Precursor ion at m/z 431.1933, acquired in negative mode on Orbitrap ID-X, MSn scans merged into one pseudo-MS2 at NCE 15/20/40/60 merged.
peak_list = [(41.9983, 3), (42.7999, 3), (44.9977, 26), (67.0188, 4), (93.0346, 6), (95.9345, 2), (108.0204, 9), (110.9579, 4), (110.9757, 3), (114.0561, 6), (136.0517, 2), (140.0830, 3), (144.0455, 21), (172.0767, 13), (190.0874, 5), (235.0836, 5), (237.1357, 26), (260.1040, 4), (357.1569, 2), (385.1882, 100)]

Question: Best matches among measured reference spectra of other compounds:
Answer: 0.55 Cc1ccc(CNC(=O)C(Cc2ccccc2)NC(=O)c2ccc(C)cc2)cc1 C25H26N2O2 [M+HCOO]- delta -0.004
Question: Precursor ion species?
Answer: [M+HCOO]-
Question: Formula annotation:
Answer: C20H26N4O4
Question: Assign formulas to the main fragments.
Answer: 385.1882 C20H25N4O4-; 237.1357 C11H17N4O2-; 144.0455 C9H6NO-
Question: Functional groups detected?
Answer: amide, methoxy, benzene ring, pyrrolidine, pyrazole
Question: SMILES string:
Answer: CCOc1ccccc1C(=O)N1CCCC1C(=O)Nc1cnn(CCOC)c1
